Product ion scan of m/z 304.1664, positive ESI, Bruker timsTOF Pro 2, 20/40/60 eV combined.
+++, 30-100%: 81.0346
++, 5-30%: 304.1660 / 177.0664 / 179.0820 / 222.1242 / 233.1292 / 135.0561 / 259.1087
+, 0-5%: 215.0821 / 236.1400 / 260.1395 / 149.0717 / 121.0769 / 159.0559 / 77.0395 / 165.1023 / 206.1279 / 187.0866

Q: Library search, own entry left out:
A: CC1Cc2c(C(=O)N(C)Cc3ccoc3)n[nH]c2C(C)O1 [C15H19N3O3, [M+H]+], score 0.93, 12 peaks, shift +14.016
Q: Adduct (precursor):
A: [M+H]+
Q: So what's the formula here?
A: C16H21N3O3
Q: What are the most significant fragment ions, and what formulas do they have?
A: 179.0820 C9H11N2O2+, 177.0664 C9H9N2O2+, 81.0346 C5H5O+
Q: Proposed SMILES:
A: CCN(Cc1ccoc1)C(=O)c1n[nH]c2c1CC(C)OC2C
